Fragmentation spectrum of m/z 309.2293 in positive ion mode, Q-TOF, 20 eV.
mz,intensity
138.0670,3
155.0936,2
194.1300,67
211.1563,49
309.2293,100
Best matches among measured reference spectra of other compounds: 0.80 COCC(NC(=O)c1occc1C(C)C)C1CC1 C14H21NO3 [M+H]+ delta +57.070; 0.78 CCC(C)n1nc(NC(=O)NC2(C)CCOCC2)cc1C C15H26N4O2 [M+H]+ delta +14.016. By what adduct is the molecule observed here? [M+H]+. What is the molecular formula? C16H28N4O2. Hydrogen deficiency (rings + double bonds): 5. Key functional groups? urea, pyrazole. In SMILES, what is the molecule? CCc1c(NC(=O)NC2(C)CCOCC2)cnn1CC(C)C.
